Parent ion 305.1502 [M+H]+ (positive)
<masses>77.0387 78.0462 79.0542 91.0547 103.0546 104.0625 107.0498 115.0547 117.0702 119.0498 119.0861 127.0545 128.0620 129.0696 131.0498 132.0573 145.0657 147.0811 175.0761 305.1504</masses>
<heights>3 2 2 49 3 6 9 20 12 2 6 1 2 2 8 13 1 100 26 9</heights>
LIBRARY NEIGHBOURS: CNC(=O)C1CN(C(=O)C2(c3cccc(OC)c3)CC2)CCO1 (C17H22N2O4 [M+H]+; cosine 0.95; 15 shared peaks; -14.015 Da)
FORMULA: C16H20N2O4
SMILES: COc1cccc(C2(C(=O)N3CCOC(C(N)=O)C3)CC2)c1
INSTRUMENT: Bruker timsTOF Pro 2
COLLISION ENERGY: stepped 20/40/60 eV
CCS: 168.4
